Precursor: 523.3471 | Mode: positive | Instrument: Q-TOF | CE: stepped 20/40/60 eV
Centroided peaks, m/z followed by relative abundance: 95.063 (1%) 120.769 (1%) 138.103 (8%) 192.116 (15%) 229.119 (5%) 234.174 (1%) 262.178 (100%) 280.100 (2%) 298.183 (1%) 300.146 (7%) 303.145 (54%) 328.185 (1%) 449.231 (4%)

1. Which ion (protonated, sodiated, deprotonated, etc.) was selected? [2M+H]+
2. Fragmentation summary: 262.178 C12H20N7+, 229.119 C11H13N6+
3. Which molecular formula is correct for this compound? C12H19N7
4. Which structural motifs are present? secondary amine, tertiary amine, piperazine, pyrazole
5. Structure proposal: Cn1cc(Cn2cc(CN3CCNCC3)nn2)cn1
